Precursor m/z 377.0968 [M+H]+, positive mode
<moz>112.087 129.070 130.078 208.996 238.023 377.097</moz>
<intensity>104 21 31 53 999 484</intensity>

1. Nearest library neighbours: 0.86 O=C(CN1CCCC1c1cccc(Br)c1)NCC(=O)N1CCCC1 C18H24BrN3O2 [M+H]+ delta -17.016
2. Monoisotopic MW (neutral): 376.0899
3. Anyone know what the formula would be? C17H21BrN4O
4. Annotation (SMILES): O=C(CN1CCCC1c1cccc(Br)c1)Nc1c(C)n[nH]c1C
5. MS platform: Orbitrap ID-X
6. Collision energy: NCE 20
